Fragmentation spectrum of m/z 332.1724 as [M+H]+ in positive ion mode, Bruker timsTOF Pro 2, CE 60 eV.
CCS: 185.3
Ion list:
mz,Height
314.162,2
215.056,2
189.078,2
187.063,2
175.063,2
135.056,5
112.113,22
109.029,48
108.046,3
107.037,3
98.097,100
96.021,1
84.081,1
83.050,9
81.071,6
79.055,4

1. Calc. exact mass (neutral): 331.1644
2. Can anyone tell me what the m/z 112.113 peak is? C7H14N+
3. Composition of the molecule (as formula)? C16H21N5O3
4. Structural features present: amide; furan
5. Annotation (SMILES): Cc1ccc(C(=O)Nc2ncn(CC(=O)N3CCCCCC3)n2)o1
6. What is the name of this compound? N-{1-[2-(azepan-1-yl)-2-oxoethyl]-1H-1,2,4-triazol-3-yl}-5-methylfuran-2-carboxamide
